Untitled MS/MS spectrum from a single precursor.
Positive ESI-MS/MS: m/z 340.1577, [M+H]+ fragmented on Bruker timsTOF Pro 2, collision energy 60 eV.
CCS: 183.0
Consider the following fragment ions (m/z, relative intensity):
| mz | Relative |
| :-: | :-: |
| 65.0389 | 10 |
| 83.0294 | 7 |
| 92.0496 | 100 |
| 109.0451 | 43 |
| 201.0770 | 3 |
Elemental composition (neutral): C18H18FN5O. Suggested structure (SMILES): CN(Cc1ccc(F)cc1)C(=O)Nc1cnn(Cc2ccccn2)c1.
